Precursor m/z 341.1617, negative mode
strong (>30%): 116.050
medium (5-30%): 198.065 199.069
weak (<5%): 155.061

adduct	[M-H]-
neutral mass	342.1692
formula	C18H22N4O3
smiles	CN(C)C(CNC(=O)c1cc(C(=O)O)n(-c2ccccc2)n1)C1CC1
instrument	Bruker timsTOF Pro 2
collision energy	60 eV
ccs	258.1
